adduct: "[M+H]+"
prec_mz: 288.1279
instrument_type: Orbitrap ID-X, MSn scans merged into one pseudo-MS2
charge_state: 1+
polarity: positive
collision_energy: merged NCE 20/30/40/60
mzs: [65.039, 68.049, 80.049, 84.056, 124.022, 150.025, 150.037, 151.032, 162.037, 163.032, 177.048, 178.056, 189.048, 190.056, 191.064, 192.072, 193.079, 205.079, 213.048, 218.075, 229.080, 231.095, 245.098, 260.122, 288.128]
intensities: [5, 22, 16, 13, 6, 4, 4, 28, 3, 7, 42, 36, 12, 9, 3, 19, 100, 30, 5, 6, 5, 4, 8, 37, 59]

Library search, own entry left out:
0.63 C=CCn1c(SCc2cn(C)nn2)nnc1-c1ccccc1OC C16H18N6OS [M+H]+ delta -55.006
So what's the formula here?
C14H17N5S
Which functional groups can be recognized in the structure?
aniline nitrogen, benzene ring, thiazole
Structure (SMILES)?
CC(C)c1nc2ccc(NCc3cnnn3C)cc2s1
